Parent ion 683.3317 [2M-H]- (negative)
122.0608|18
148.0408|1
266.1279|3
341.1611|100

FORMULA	C18H22N4O3
GROUPS	amide; lactam; phenol; benzene ring; pyrazole
SMILES	Cc1ccc(O)c(NC(=O)C2CCC(=O)N(C)C2c2cnn(C)c2)c1
NAME	N-(2-hydroxy-5-methylphenyl)-1-methyl-2-(1-methyl-1H-pyrazol-4-yl)-6-oxopiperidine-3-carboxamide
INSTRUMENT	Bruker timsTOF Pro 2
COLLISION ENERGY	stepped 20/40/60 eV
CCS	261.1
